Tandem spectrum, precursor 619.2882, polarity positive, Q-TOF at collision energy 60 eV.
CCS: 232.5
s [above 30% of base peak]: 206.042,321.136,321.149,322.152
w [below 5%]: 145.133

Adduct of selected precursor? [2M+Na]+. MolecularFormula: C15H20F2N2O2. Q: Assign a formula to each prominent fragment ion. 145.133 C7H17N2O+. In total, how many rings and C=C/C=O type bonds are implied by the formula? 6. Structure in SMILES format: O=C(NCCc1cc(F)ccc1F)N1CCCC(CO)C1.
